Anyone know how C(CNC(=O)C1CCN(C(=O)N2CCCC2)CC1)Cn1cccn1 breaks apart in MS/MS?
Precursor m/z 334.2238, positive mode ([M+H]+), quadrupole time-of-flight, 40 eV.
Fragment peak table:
m/z 81.045 = 8; 84.081 = 2; 98.060 = 15; 109.077 = 100; 112.076 = 7; 195.113 = 12.
Collision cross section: 176.3
